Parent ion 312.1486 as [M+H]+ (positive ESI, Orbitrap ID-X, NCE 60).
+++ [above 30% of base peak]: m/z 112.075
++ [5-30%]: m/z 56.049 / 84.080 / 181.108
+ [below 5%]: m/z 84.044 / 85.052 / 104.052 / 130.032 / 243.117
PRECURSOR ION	C13H22N5O2S+
FORMULA	C13H21N5O2S
RDBE	6
NAME	2-(thiomorpholine-4-carbonyl)-4-[2-(2H-1,2,3-triazol-2-yl)ethyl]morpholine
SMILES	O=C(C1CN(CCn2nccn2)CCO1)N1CCSCC1
